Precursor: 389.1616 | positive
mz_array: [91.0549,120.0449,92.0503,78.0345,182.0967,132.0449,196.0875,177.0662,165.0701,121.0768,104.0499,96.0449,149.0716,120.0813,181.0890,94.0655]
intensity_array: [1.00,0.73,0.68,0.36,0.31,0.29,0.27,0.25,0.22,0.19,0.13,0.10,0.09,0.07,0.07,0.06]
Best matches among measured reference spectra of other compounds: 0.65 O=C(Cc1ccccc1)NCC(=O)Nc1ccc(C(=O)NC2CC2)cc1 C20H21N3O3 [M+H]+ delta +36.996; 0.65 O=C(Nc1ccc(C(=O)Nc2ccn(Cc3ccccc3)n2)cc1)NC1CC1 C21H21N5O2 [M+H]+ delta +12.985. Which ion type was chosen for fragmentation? [M+H]+. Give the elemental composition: C22H20N4O3. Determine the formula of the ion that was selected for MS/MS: C22H21N4O3+. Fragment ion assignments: 196.0875 C12H10N3+, 177.0662 C9H9N2O2+, 132.0449 C8H6NO+, 121.0768 C7H9N2+, 120.0449 C7H6NO+, 92.0503 C6H6N+, 91.0549 C7H7+, 78.0345 C5H4N+. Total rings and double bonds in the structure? 15. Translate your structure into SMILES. O=C(Cc1ccccc1)NCC(=O)Nc1cccc(C(=O)Nc2ccccn2)c1. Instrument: Bruker timsTOF Pro 2. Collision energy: 60 eV. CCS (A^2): 190.0.
